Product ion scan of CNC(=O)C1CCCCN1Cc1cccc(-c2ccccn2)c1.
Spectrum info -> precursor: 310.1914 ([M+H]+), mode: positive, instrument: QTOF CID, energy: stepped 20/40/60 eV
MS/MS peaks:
141.070 | 3 [C11H9+],
166.066 | 3 [C12H8N+],
167.074 | 51 [C12H9N+],
168.081 | 100 [C12H10N+],
251.156 | 67 [C17H19N2+],
310.192 | 30 [C19H24N3O+]
Collision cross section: 170.0
